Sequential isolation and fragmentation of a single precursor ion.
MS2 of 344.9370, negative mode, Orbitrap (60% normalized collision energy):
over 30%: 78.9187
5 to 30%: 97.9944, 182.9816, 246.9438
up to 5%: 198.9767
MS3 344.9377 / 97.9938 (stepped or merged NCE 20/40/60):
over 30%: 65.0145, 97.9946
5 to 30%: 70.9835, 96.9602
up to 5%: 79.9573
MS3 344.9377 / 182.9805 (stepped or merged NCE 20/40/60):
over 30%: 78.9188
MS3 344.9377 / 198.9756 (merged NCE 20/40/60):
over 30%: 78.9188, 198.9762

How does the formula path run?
C11H10BrN2O2S2-, minus C8H8BrO2S gives C3H2N2S-
C11H10BrN2O2S2-, minus C3H2N2O2S2 gives C8H8Br-
- Which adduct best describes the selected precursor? [M-H]-
- From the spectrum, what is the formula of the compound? C11H11BrN2O2S2
- Enter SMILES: Cc1cc(S(=O)(=O)Nc2nccs2)c(C)cc1Br
